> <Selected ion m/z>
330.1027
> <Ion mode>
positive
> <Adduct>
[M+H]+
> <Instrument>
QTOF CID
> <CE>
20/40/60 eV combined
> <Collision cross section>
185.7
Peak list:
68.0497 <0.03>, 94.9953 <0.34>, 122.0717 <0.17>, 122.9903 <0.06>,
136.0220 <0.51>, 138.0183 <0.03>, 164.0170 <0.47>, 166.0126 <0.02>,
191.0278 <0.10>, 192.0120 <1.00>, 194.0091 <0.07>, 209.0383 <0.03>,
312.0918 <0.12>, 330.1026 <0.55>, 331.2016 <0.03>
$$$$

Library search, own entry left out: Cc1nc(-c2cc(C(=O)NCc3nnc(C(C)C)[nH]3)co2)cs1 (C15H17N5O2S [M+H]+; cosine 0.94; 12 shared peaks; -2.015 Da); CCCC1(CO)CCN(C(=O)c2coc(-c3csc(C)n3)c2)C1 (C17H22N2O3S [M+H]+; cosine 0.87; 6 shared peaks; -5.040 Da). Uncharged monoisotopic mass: 329.0946. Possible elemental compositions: C15H15N5O2S (+2.4 ppm), C14H17ClFN3O3 (+3.6 ppm), C11H19Cl2F2N5 (-9.5 ppm), C12H17Cl2N7 (+9.6 ppm); 65 CHNOPSFCl formulas within 10 ppm. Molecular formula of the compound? C15H15N5O2S. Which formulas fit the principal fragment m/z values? 312.0918 C15H14N5OS+, 192.0120 C9H6NO2S+, 191.0278 C9H7N2OS+, 164.0170 C8H6NOS+, 136.0220 C7H6NS+, 122.0717 C6H8N3+. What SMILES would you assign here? Cc1nc(-c2cc(C(=O)NCc3nc(C4CC4)n[nH]3)co2)cs1.
